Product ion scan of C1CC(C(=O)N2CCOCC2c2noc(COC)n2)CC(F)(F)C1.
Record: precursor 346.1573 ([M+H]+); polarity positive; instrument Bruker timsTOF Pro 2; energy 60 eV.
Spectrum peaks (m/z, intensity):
small [≤ 5 %]: 97.045 119.067
medium [5–30 %]: 77.039
large [> 30 %]: 79.055 86.061 99.061
